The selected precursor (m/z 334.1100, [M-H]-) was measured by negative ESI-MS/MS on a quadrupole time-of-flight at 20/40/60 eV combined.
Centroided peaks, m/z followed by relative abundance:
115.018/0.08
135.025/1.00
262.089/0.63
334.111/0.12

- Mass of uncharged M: 335.1169
- Precursor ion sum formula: C17H17FNO5-
- Fragmentation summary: 262.089 C14H13FNO3-; 135.025 C8H4FO-; 115.018 C8H3O-
- Note: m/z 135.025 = C8H4FO-
- Neutral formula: C17H18FNO5
- Moieties: carboxylic acid; amide; benzene ring; furan; aryl fluoride
- Which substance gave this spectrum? 3-[1-(5-fluoro-1-benzofuran-2-yl)-N-(oxan-4-yl)formamido]propanoic acid
- Tentative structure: O=C(c1cc2cc(F)ccc2o1)N(CCC(=O)O)C1CCOCC1
